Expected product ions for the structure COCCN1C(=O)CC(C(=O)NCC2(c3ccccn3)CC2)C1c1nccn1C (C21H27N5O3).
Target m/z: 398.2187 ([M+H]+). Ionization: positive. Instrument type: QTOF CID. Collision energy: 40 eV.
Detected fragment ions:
strong (>30%): 121.0757 132.0809 149.0711 168.0659 168.1129 175.0868 224.1397 250.1187
medium (5-30%): 83.0610 117.0574 136.0876 192.0775 192.1129 218.0933 222.1244 366.1929
Collision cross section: 192.6
